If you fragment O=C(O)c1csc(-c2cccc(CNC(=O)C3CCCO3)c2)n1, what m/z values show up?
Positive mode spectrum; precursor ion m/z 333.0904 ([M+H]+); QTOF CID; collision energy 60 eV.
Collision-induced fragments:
major [> 30 %] | 90.0470,116.0508,128.0500,130.0664,134.0196,140.0502,141.0582,147.0272,172.0223,173.0300,174.0376,202.0333
moderate [5–30 %] | 89.0393,103.0551,117.0581,121.0116,148.0224,159.0147,200.0173,217.0436
Collision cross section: 178.3
